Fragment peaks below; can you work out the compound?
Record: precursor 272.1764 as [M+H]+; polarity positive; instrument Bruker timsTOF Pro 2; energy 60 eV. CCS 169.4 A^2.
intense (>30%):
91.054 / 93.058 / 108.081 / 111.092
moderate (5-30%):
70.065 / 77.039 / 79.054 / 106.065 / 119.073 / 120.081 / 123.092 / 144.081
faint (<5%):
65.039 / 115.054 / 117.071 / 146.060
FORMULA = C16H21N3O
SMILES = N(C(=O)CCn1nc(C)c(C)c1C)c1ccc(C)cc1
NAME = N-(4-methylphenyl)-3-(3,4,5-trimethyl-1H-pyrazol-1-yl)propanamide
